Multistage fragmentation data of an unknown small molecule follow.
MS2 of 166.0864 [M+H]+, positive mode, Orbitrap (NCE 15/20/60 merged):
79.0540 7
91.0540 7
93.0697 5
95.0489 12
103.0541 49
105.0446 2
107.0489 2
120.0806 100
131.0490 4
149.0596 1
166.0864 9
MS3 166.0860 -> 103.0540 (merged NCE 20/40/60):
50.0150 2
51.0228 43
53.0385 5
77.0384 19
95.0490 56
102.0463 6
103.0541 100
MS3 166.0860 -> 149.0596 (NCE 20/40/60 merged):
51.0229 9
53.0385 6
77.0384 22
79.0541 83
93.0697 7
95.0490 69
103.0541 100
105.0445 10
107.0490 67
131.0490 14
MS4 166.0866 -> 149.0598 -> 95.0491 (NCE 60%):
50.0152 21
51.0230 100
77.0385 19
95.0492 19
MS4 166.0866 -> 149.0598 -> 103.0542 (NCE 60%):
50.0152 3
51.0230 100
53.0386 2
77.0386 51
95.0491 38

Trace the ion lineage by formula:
C9H12NO2+ -(CH5NO2)-> C8H7+
C9H12NO2+ -(H3N)-> C9H9O2+ -(C3H2O)-> C6H7O+
C9H12NO2+ -(H3N)-> C9H9O2+ -(CH2O2)-> C8H7+
Q: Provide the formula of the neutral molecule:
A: C9H11NO2
Q: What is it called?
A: phenylalanine
Q: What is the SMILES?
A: NC(Cc1ccccc1)C(=O)O
Q: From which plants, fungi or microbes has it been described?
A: Caenorhabditis elegans, Escherichia coli, among others
